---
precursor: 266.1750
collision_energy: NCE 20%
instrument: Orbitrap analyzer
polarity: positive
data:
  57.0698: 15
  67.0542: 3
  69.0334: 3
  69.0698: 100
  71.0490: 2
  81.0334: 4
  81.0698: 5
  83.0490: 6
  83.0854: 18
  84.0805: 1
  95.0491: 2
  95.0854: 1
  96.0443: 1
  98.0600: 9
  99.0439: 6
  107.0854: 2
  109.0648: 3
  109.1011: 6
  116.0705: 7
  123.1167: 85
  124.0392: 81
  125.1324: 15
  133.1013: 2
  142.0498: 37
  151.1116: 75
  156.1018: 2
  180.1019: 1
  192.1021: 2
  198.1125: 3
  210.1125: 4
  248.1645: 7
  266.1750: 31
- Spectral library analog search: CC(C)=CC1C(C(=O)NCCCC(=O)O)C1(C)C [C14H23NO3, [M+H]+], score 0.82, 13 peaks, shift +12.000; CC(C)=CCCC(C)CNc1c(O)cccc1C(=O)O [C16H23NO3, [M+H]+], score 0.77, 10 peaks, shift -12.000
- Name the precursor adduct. [M+H]+
- Which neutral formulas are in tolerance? C15H23NO3 (-0.3 ppm), C13H25F2NS (+0.6 ppm), C8H23N7OS (-2.9 ppm), C12H24FNO4 (-4.6 ppm); 6 CHNOPSFCl formulas within 5 ppm
- Predicted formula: C15H23NO3
- Indicative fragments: 69.0698 = prenyl cation, 57.0698 = butyl cation
- Number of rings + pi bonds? 5
- Identify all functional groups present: carboxylic acid, amide
- What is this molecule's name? (1s,3s)-3-[2,2-dimethyl-3-(2-methylprop-1-en-1-yl)cyclopropaneamido]cyclobutane-1-carboxylic acid
- Give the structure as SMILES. CC(C)=CC1C(C(=O)NC2CC(C(=O)O)C2)C1(C)C
